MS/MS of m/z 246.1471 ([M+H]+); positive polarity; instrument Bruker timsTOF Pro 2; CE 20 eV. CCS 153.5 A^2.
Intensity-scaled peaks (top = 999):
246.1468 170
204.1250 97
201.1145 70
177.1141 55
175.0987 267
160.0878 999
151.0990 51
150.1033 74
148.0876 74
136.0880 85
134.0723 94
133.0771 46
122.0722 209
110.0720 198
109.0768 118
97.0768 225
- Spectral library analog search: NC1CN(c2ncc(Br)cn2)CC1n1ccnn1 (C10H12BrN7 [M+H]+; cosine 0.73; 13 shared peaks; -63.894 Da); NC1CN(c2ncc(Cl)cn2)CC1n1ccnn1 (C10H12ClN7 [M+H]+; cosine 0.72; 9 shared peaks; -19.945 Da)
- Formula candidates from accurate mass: C10H19F4NO (-1.9 ppm), C10H20ClN5 (-3.7 ppm), C11H15N7 (+3.8 ppm), C15H19NO2 (-7.2 ppm); 8 CHNOPSFCl formulas within 10 ppm
- Based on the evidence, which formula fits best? C11H15N7
- Give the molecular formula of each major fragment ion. 175.0987 C9H11N4+; 160.0878 C9H10N3+; 150.1033 C8H12N3+; 148.0876 C8H10N3+; 136.0880 C7H10N3+; 134.0723 C7H8N3+; 122.0722 C6H8N3+; 110.0720 C5H8N3+
- What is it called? (3R,4S)-1-(5-methylpyrimidin-2-yl)-4-(1H-1,2,3-triazol-1-yl)pyrrolidin-3-amine
- SMILES: Cc1cnc(N2CC(N)C(n3ccnn3)C2)nc1
